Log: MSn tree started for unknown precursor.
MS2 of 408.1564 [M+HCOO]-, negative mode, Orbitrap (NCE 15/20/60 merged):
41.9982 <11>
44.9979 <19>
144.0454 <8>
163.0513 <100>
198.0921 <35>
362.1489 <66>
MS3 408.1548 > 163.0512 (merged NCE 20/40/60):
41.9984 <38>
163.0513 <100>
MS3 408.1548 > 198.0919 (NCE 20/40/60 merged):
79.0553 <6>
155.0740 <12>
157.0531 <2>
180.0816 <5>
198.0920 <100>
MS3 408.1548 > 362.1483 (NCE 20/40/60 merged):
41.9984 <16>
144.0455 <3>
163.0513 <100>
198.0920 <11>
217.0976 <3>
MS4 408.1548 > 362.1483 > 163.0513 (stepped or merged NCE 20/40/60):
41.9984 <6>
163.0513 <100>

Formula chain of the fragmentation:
C22H22N3O5- -(C14H15NO3)-> C8H7N2O2-
C22H22N3O5- -(C9H10N2O4)-> C13H12NO-
C22H22N3O5- -(CH2O2)-> C21H20N3O3- -(C13H13NO)-> C8H7N2O2-
{"formula": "C21H21N3O3", "smiles": "CC1(C)C=CN2C(=O)C3=CCCN3C(=O)C2CC12Nc1ccccc1C2=O", "name": "Austamide", "main_family": "Trichocomaceae"}
